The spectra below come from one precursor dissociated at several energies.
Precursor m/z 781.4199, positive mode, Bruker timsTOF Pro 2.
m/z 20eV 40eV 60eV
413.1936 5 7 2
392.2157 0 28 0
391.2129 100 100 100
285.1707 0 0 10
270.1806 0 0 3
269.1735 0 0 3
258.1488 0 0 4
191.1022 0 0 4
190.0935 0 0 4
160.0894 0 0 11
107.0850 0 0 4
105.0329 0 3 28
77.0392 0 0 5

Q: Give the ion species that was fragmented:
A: [2M+H]+
Q: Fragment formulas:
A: 391.2129 C23H27N4O2+; 285.1707 C16H21N4O+; 105.0329 C7H5O+
Q: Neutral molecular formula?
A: C23H26N4O2
Q: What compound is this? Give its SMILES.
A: Cc1ccc(C#N)c(NC2CCOC2C2CCN(C(=O)c3ccccc3)CC2)n1
